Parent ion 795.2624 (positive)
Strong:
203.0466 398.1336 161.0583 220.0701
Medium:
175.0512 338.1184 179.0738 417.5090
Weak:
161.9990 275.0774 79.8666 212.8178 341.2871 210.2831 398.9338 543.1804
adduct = [2M+H]+
formula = C20H19N3O6
precursor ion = C40H39N6O12+
fragments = 398.1336 C20H20N3O6+, 220.0701 C10H10N3O3+, 203.0466 C10H7N2O3+, 175.0512 C9H7N2O2+
rdbe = 13
smiles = COc1cccc(C(CC(=O)O)NC(=O)Cn2c(=O)[nH]c3ccccc3c2=O)c1
instrument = Bruker timsTOF Pro 2
collision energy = 40 eV
ccs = 280.5
